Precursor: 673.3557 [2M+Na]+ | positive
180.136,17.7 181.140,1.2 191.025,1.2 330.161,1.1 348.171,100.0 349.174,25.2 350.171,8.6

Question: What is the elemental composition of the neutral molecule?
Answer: C16H27N3O2S
Question: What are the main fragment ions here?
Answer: 348.171 C16H27N3NaO2S+; 180.136 C9H19NNaO+
Question: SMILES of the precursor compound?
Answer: C(O)C1(CC(C)C)CCCN1C(=O)NCCc1ncc(C)s1
Question: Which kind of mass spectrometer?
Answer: Bruker timsTOF Pro 2
Question: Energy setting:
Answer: stepped 20/40/60 eV
Question: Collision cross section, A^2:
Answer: 255.2
